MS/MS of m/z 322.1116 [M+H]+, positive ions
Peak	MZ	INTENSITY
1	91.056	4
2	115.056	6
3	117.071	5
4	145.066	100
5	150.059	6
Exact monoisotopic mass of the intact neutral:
321.1035
Which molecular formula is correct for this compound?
C16H19NO4S
Elemental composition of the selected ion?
C16H20NO4S+
Fragmentation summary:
150.059 C5H12NO2S+; 145.066 C10H9O+; 115.056 C9H7+
Degrees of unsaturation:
8
Give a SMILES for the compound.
CCS(=O)(=O)C1CN(C(=O)Cc2coc3cc(C)ccc23)C1
Instrument:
Bruker timsTOF Pro 2
Energy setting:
40 eV
CCS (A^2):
176.8
